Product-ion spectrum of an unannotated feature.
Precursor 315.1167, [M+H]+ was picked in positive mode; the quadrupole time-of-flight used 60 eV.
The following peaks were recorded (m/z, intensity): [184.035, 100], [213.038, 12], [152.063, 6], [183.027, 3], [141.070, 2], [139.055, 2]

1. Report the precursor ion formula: C17H19N2O2S+
2. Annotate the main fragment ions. 213.038 C13H9OS+; 184.035 C12H8S+
3. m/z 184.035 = C12H8S+
4. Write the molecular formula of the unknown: C17H18N2O2S
5. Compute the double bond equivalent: 10
6. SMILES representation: NC(=O)CCCNC(=O)c1ccccc1Sc1ccccc1
7. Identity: 4-{[2-(phenylsulfanyl)phenyl]formamido}butanamide
